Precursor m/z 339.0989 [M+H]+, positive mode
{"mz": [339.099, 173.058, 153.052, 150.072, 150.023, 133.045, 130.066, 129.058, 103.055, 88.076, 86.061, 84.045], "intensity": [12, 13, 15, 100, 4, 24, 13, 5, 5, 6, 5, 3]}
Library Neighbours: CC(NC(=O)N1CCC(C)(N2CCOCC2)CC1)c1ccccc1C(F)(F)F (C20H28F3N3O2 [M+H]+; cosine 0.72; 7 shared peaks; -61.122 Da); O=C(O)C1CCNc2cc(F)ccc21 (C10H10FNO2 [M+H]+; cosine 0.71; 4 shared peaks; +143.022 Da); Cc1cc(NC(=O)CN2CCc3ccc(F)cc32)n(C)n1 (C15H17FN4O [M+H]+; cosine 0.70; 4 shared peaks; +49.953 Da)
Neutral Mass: 338.0912
Formula: C13H17F3N2O3S
Fragments: 173.058 C9H8F3+, 150.072 C9H9FN+, 133.045 C9H6F+, 88.076 C4H10NO+, 86.061 C4H8NO+
Smiles: O=S(=O)(NCCc1ccccc1C(F)(F)F)N1CCOCC1
Instrument: Bruker timsTOF Pro 2
Collision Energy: stepped 20/40/60 eV
Ccs: 159.4
